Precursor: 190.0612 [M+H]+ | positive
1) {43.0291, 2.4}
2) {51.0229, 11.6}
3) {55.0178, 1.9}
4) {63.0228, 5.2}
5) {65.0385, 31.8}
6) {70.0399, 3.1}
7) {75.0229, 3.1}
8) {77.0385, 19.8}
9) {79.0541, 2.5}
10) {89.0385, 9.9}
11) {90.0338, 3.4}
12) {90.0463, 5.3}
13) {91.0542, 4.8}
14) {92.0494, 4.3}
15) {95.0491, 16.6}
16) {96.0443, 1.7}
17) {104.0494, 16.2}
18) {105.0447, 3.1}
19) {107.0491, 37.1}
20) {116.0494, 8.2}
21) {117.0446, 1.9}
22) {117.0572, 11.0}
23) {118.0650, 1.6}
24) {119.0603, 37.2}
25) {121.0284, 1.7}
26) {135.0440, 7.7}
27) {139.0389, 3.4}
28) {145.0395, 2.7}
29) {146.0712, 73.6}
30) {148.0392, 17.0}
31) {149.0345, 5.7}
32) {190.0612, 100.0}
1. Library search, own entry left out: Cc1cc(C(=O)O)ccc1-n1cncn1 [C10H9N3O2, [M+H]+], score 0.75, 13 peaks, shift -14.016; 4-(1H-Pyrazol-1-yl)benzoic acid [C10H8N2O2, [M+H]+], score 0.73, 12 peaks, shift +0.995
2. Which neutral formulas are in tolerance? C9H7N3O2 (+0.5 ppm), C6H11ClF3N (+3.8 ppm), C4H10F3N3S (-4.4 ppm)
3. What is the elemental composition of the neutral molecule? C9H7N3O2
4. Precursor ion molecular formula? C9H8N3O2+
5. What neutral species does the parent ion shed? CO2 (carbon dioxide) to 146.0712
6. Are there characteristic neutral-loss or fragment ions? 77.0385 = phenyl
7. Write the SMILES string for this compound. n1cn(-c2ccc(C(=O)O)cc2)cn1
8. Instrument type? Orbitrap ID-X, MSn scans merged into one pseudo-MS2
9. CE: stepped or merged NCE 20/40/45/60
